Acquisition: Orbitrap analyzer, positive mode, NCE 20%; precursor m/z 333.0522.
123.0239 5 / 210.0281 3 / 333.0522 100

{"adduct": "[M+H]+", "neutral_mass": "332.0453", "candidate_formulas": "C21H7F3O (+0.1 ppm), C16H13FN2OS2 (-1.2 ppm), C9H15Cl2FN4O4 (-1.6 ppm), C24H6F2 (+3.5 ppm); 57 CHNOPSFCl formulas within 5 ppm", "formula": "C16H13FN2OS2", "smiles": "Cc1sc2ncnc(SCC(=O)c3ccccc3F)c2c1C"}
